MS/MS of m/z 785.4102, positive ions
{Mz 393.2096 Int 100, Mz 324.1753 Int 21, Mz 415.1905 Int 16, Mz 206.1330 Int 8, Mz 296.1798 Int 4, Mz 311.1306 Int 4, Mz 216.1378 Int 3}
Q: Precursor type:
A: [2M+H]+
Q: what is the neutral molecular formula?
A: C23H25FN4O
Q: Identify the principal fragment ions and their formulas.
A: 324.1753 C21H23FNO+, 296.1798 C20H23FN+, 206.1330 C13H17FN+
Q: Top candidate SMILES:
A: O=C(c1ccc(Cn2cncn2)cc1)N(Cc1ccc(F)cc1)C1CCCCC1
Q: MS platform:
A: Bruker timsTOF Pro 2
Q: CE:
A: 40 eV
Q: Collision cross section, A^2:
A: 275.2
